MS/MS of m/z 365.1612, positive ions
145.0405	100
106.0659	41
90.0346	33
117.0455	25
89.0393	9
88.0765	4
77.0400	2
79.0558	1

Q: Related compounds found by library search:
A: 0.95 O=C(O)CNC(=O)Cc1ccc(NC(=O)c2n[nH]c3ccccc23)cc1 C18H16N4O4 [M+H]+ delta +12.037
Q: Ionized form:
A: [M+H]+
Q: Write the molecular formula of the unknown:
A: C20H20N4O3
Q: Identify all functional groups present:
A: amide; benzene ring; morpholine; pyrazole
Q: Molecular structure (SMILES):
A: O=C(Nc1ccc(CC(=O)N2CCOCC2)cc1)c1n[nH]c2ccccc12
Q: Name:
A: N-{4-[2-(morpholin-4-yl)-2-oxoethyl]phenyl}-1H-indazole-3-carboxamide
Q: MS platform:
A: Bruker timsTOF Pro 2
Q: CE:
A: 60 eV
Q: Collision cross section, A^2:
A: 197.6
